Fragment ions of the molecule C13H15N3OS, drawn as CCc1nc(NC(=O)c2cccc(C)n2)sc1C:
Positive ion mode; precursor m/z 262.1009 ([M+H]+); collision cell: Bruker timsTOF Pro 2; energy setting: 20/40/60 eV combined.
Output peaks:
262.102:100 244.091:12 169.044:3 120.045:14 94.066:8 92.050:90 65.040:5
CCS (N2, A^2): 159.2
